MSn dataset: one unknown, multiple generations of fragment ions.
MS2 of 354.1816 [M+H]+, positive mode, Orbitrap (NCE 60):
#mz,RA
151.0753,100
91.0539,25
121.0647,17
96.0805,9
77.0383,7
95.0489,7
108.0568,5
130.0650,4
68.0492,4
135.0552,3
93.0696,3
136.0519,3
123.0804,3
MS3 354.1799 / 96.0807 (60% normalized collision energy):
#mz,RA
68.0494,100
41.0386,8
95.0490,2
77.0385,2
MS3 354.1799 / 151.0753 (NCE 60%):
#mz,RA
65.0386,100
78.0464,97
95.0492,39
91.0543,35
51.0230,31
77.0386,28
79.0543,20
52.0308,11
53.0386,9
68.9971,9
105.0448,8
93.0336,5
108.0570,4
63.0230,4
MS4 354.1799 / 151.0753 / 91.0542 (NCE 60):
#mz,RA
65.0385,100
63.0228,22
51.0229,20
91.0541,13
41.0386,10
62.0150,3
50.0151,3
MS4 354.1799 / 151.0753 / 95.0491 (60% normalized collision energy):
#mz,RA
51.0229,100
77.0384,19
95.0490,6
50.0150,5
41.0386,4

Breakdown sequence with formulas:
C20H24N3O3+, minus C11H13N3O gives C9H11O2+, minus C2H4O2 gives C7H7+
C20H24N3O3+, minus C11H13N3O gives C9H11O2+, minus C3H4O gives C6H7O+
What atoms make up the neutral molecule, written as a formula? C20H23N3O3
Resolved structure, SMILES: COc1cc(CN2CCN(c3nc4ccccc4o3)CC2)cc(OC)c1
